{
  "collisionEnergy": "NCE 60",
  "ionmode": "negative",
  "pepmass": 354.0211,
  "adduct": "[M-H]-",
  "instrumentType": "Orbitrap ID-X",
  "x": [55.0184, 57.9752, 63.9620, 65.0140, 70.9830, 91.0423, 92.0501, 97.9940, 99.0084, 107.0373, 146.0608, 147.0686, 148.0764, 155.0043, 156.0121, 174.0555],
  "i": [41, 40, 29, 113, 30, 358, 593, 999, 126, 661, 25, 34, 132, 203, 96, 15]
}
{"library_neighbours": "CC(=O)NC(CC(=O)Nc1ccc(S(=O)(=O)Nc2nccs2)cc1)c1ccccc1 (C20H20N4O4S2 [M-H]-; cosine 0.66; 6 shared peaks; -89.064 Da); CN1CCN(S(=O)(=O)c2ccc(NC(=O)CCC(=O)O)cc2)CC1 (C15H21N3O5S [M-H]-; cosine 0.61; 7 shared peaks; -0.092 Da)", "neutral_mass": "355.0297", "formula": "C13H13N3O5S2", "fragments": "155.0043 C6H5NO2S-; 148.0764 C9H10NO-; 97.9940 C3H2N2S-; 92.0501 C6H6N-; 91.0423 C6H5N-", "rdbe": "9", "smiles": "O=C(O)CCC(=O)Nc1ccc(S(=O)(=O)Nc2nccs2)cc1", "name": "succinylsulfathiazole"}
